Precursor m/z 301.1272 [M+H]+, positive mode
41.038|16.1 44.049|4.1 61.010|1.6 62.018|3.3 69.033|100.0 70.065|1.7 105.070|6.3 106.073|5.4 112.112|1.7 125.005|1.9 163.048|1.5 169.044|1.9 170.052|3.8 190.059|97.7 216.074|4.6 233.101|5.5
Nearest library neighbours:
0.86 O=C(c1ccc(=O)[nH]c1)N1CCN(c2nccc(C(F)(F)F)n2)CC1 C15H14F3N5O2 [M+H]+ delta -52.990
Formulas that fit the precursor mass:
C13H15F3N4O (+0.4 ppm), C15H21FO3S (+1.3 ppm), C12H22F2O4S (-2.5 ppm); 20 CHNOPSFCl formulas within 5 ppm
What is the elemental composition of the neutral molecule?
C13H15F3N4O
Fragment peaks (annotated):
233.101 C9H12F3N4+, 216.074 C9H9F3N3+, 190.059 C7H7F3N3+, 69.033 C4H5O+, 41.038 C3H5+
Seeing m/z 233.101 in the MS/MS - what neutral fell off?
C4H4O
Canonical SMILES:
O=C(C1CC1)N1CCN(c2nccc(C(F)(F)F)n2)CC1
Instrument:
Orbitrap ID-X
Which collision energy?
NCE 60
